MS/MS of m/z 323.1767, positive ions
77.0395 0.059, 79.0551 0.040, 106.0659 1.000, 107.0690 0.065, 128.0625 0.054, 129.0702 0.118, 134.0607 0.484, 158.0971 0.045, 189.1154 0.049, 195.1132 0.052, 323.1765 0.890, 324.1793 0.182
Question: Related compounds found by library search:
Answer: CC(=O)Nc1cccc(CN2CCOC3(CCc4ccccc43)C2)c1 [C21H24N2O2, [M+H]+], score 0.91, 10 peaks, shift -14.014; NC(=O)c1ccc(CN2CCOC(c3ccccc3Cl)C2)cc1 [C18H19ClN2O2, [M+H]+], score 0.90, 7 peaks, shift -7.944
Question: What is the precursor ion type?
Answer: [M+H]+
Question: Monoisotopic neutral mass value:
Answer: 322.1681
Question: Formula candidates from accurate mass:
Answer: C18H27O3P (-1.1 ppm), C12H27ClN6S (-3.8 ppm), C20H22N2O2 (+4.0 ppm); 27 CHNOPSFCl formulas within 10 ppm
Question: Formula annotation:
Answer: C20H22N2O2
Question: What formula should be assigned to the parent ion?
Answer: C20H23N2O2+
Question: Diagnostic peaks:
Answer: 77.0395 = phenyl
Question: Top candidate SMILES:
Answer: NC(=O)c1ccc(CN2CCOC3(CCc4ccccc43)C2)cc1
Question: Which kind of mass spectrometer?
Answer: Bruker timsTOF Pro 2
Question: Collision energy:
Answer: 20/40/60 eV combined
Question: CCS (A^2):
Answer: 183.3
